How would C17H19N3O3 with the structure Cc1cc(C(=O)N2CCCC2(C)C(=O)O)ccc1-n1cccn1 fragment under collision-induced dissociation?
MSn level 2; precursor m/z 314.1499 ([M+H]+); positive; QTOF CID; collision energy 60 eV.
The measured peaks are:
|mass|height|annotation|
|---|---|---|
|130.066|100|C9H8N+|
|89.039|50|C7H5+|
|103.055|37|C8H7+|
|156.069|35|C10H8N2+|
|157.076|34|C10H9N2+|
|142.053|32|C9H6N2+|
|185.072|27|C11H9N2O+|
|155.061|18|C10H7N2+|
|104.050|17|C7H6N+|
|128.063|14||
|77.039|14|C6H5+|
Ion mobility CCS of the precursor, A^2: 175.8
